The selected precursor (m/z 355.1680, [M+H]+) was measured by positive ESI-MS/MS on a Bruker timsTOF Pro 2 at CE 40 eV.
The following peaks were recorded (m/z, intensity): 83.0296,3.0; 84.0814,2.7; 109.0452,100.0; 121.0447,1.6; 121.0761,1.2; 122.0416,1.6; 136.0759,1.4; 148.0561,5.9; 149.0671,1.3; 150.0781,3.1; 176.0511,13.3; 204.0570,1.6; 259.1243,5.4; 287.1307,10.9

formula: C18H19FN6O
smiles: O=C(c1cn(Cc2cccc(F)c2)nn1)N1CCCC1Cn1ccnc1
